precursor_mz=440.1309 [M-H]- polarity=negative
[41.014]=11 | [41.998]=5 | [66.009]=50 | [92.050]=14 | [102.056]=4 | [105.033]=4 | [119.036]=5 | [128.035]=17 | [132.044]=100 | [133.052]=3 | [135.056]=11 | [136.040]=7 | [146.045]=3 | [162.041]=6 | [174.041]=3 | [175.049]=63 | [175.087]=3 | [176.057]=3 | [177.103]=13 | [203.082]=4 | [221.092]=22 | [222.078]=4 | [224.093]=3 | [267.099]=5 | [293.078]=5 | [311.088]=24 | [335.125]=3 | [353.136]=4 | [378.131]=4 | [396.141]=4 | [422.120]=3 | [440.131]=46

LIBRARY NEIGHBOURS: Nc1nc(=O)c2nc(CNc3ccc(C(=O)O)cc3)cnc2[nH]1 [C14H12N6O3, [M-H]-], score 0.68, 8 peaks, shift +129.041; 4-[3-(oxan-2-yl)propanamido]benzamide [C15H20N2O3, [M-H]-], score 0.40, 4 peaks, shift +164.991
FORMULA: C19H19N7O6
FRAGMENTS: 221.092 C11H13N2O3-; 177.103 C10H13N2O-; 132.044 C6H4N4-; 128.035 C5H6NO3-; 92.050 C6H6N-
DIAGNOSTIC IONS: 41.998 = cyanate
NP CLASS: Alkaloids; Pseudoalkaloids; pteridine alkaloids
SMILES: Nc1nc(=O)c2nc(CNc3ccc(C(=O)NC(CCC(=O)O)C(=O)O)cc3)cnc2[nH]1
NAME: 2-((4-((2-Amino-4-Oxo-1H-Pteridin-6-Yl)Methylamino)Benzoyl)Amino)Pentanedioic Acid
INSTRUMENT: Orbitrap ID-X, MSn scans merged into one pseudo-MS2
COLLISION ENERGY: merged NCE 20/40/45/60
